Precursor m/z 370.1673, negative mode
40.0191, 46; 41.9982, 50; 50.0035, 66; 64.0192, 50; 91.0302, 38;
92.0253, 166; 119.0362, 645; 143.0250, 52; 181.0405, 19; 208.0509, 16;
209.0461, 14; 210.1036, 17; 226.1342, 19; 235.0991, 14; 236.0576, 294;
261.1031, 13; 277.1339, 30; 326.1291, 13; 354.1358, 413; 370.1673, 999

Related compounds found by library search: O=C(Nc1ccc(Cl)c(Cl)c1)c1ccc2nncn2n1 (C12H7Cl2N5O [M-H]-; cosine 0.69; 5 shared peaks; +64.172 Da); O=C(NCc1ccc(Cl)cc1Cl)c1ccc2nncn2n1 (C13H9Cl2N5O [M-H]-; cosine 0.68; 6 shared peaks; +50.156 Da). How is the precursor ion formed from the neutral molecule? [M-H]-. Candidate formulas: C22H21N5O (-0.1 ppm), C15H27F2NO7 (-2.6 ppm), C17H21F4N5 (+3.4 ppm), C11H24ClF2N9O (-3.9 ppm); 28 CHNOPSFCl formulas within 5 ppm. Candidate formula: C22H21N5O. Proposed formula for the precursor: C22H20N5O-. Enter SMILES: CC(C)(C)c1ccc(C(=O)Nc2cccc(-c3ccc4nncn4n3)c2)cc1. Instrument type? Orbitrap ID-X, MSn scans merged into one pseudo-MS2. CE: merged NCE 20/40/60.
